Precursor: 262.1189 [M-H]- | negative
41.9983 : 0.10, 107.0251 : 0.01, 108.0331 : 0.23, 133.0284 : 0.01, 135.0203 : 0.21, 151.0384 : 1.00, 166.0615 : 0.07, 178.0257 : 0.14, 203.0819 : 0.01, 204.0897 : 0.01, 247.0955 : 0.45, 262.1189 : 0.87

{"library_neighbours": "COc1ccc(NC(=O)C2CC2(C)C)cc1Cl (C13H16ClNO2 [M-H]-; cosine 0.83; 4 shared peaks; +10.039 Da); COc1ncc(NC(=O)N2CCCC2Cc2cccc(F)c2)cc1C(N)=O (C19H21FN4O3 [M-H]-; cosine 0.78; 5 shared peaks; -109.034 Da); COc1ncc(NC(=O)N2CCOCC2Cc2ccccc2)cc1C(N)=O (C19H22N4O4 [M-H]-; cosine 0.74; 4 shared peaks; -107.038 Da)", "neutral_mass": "263.1270", "candidate_formulas": "C7H18N7O2P (+0.8 ppm), C8H17F4N3O2 (+1.8 ppm), C11H19F2N3S (-2.3 ppm), C13H17N3O3 (-3.1 ppm); 6 CHNOPSFCl formulas within 5 ppm", "formula": "C13H17N3O3", "neutral_losses": "CH3 (a methyl radical) to 247.0955", "rdbe": "7", "groups": "amide, methoxy, pyridine", "smiles": "COc1ncc(NC(=O)C2CC2(C)C)cc1C(N)=O", "instrument": "Orbitrap ID-X", "collision_energy": "stepped or merged NCE 20/30/60"}
